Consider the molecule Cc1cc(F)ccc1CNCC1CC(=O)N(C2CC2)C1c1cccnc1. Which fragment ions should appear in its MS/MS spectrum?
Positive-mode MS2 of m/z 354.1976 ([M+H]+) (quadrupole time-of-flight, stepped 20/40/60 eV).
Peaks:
- +++ (30-100%): 123.0607; 354.1982
- ++ (5-30%): 103.0546; 132.0813; 150.0718; 160.0761; 217.1338; 244.1133; 273.1402; 297.1402
- + (0-5%): 118.0655; 134.0968
